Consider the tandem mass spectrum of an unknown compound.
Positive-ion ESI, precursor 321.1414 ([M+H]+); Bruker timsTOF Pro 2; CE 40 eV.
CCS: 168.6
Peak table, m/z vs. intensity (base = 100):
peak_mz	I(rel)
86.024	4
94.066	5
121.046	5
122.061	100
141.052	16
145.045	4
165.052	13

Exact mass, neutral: 320.1336. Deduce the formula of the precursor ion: C17H19F2N2O2+. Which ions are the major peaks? 165.052 C10H7F2+; 145.045 C10H6F+; 141.052 C8H7F2+; 94.066 C6H8N+; 86.024 C3H4NO2+. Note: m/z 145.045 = C10H6F+. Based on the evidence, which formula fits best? C17H18F2N2O2. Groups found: amide; alcohol; benzene ring; pyrrolidine; aryl fluoride. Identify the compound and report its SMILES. Cc1ccc(C(=O)N2CC(O)CC2c2cc(F)ccc2F)n1C.
